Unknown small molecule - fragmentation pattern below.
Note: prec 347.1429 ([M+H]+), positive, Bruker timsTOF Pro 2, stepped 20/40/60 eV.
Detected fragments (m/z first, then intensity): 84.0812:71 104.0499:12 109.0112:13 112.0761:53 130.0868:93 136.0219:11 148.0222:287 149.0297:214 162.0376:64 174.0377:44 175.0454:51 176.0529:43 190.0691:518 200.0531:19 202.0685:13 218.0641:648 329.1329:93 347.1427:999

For [M+H]+ the neutral molecule weighs 347.1429 - 1.0073 = 346.1356.
Within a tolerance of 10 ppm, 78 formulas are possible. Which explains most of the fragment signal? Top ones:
C12H21F3N2O6 +1.3 ppm, 86%
C18H22N2O3S +1.5 ppm, 100%
C10H18N8O6 +2.0 ppm, 99%
C12H23N6O2PS +4.5 ppm, 99%
In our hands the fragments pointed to C18H22N2O3S: +1.5 ppm, RDBE 9.
Interpretation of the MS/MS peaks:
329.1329 C18H21N2O2S+, loss of water (H2O)
218.0641 C12H12NOS+, loss of C6H11NO2
190.0691 C11H12NS+, loss of C7H11NO3
162.0376 C9H8NS+, loss of C9H15NO3
149.0297 C8H7NS+, loss of C10H16NO3
148.0222 C8H6NS+, loss of C10H17NO3
130.0868 C6H12NO2+, loss of C12H11NOS
112.0761 C6H10NO+, loss of C12H13NO2S
84.0812 C5H10N+, loss of C13H13NO3S
Identified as CC1(C(=O)O)CCN(C(=O)CCCCc2nc3ccccc3s2)C1 (molecular formula C18H22N2O3S).
